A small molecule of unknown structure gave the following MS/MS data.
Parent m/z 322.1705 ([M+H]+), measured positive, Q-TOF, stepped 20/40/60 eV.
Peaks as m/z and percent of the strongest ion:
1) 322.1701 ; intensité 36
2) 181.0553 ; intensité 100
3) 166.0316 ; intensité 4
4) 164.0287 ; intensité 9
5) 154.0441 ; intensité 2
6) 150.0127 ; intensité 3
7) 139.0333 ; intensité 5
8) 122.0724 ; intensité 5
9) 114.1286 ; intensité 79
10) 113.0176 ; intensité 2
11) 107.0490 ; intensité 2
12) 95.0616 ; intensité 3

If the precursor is [M+H]+, then M = 322.1705 - 1.0073 = 321.1632 Da.
My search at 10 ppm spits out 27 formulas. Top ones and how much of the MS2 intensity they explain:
C15H23N5OS +2.8 ppm, 100%
C13H25FN3O3P +4.6 ppm, 98%
C12H21F2N5O3 +6.2 ppm, 100%
C17H24ClN3O +7.6 ppm, 98%
C16H24N3O2P +8.1 ppm, 98%
Fragment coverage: C15H23N5OS equals C12H21F2N5O3. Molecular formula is C15H23N5OS (+2.8 ppm, RDBE 7).
Can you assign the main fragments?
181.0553 C7H9N4S+, loss of C8H15NO
164.0287 C7H6N3S+, loss of C8H18N2O
150.0127 C6H4N3S+, loss of C9H20N2O
114.1286 C7H16N+, loss of C8H8N4OS
Answer: C15H23N5OS, CNC(CC(C)(C)C)C(=O)Nc1nc(-c2cnn(C)c2)cs1
